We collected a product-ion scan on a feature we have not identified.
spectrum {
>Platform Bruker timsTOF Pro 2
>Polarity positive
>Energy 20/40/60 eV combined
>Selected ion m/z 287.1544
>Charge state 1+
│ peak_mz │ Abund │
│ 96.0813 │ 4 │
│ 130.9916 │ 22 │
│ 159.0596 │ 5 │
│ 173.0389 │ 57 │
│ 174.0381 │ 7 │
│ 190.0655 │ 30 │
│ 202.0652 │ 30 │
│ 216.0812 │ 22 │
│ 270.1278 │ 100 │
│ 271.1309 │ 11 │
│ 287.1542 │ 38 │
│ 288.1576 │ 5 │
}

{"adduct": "[M+H]+", "formula": "C12H22N4O2S", "groups": "primary amine, sulfonamide, piperidine, imidazole", "smiles": "CC1CC(N)CCN1S(=O)(=O)c1cn(C(C)C)cn1"}
